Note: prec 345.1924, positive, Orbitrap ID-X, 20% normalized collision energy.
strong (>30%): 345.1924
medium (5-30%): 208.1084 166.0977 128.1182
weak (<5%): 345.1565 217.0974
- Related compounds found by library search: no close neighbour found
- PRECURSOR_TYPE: [M+H]+
- What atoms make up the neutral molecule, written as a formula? C18H24N4O3
- Which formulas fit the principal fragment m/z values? 208.1084 C10H14N3O2+; 166.0977 C8H12N3O+; 128.1182 C6H14N3+
- Top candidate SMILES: c1cc(NC(=O)C2CC(=O)NC(N3CCCCC3)=N2)ccc1OCC
